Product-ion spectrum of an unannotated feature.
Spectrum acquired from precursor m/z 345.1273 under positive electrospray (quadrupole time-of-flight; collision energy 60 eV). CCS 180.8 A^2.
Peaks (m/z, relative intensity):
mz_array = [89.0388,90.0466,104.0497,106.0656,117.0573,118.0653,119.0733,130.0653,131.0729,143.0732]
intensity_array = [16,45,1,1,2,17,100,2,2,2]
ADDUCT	[M+H]+
FORMULA	C18H20N2O3S
SMILES	O=C(CNc1cccc(CS(=O)(=O)c2ccccc2)c1)NC1CC1
